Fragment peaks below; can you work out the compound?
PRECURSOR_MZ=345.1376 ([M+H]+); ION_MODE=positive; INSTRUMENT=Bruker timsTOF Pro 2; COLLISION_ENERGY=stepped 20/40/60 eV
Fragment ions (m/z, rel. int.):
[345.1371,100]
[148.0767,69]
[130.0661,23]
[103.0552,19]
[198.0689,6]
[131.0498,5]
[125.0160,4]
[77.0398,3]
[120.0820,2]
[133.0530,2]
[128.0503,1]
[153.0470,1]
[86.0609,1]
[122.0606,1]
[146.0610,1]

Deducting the [M+H]+ adduct from the precursor gives 345.1376 - 1.0073 = 344.1303 Da.
Candidates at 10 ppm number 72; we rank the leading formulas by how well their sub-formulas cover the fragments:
C15H22FN2O4P +0.6 ppm, 100%
C14H18F2N4O4 +2.1 ppm, 100%
C19H21ClN2O2 +3.4 ppm, 100%
C18H21N2O3P +3.9 ppm, 100%
C17H17FN4O3 +5.4 ppm, 100%
Explained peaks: C19H21ClN2O2 ties C14H18F2N4O4. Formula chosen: C19H21ClN2O2 (+3.4 ppm, RDBE 10).
Going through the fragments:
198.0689 C10H13ClNO+, loss of C9H9NO
148.0767 C9H10NO+, loss of C10H12ClNO
131.0498 C9H7O+, loss of C10H15ClN2O
130.0661 C9H8N+, loss of C10H14ClNO2
125.0160 C7H6Cl+, loss of C12H16N2O2; chlorobenzyl
103.0552 C8H7+, loss of C11H15ClN2O2
With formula C19H21ClN2O2, the structure that explains the spectrum is CC(C)(C(=O)NC1CCCc2[nH]c(=O)ccc21)c1ccccc1Cl.
